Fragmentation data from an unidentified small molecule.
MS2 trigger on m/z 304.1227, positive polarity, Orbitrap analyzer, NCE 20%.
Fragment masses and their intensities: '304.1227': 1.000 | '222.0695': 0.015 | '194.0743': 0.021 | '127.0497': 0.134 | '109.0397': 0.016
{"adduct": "[M+H]+", "formula": "C14H17N5OS", "name": "2-[5-(1-methyl-1H-imidazole-4-carbonyl)-octahydropyrrolo[3,4-c]pyrrol-2-yl]-1,3-thiazole", "smiles": "Cn1cnc(C(=O)N2CC3CN(c4nccs4)CC3C2)c1"}
